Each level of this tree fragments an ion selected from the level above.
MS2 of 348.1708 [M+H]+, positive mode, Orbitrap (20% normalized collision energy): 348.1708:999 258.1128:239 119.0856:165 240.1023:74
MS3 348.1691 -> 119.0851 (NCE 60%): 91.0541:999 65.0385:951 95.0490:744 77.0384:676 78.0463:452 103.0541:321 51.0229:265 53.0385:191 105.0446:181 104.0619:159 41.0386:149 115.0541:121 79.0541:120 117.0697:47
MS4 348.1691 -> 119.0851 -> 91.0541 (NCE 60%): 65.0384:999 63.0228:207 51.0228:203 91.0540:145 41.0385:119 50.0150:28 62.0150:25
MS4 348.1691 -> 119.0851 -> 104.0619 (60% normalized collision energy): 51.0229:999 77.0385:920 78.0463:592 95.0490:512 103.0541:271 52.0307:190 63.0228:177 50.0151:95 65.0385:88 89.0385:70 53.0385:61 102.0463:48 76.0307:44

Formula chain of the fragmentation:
C21H22N3O2+ -(C12H11N3O2)-> C9H11+ -(C2H4)-> C7H7+
C21H22N3O2+ -(C12H11N3O2)-> C9H11+ -(CH3)-> C8H8+
Assigned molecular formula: C21H21N3O2
What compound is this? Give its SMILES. n1(Cc2cc(C)ccc2C)cccc(C(=O)Nc2cccc(C)n2)c1=O
